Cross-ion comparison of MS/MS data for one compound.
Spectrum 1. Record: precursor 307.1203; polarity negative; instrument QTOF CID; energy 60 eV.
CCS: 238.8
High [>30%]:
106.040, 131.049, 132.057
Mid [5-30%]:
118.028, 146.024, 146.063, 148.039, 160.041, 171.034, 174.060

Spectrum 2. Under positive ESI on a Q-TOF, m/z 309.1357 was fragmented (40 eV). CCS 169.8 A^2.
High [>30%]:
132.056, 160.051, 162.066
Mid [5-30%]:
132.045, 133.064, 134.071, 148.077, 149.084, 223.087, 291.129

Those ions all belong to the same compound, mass 308.1276 from 307.1203 as [M-H]-; 308.1284 from 309.1357 as [M+H]+.
Give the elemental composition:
C17H16N4O2
MS2 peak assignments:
from the [M-H]- precursor, 160.041 C9H6NO2-, 146.024 C8H4NO2-, 132.057 C7H6N3-, 131.049 C9H7O-, 118.028 C7H4NO-
Predicted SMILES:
Cc1[nH]nc2ncc(C(=O)N3CCCc4cccc(O)c43)cc12
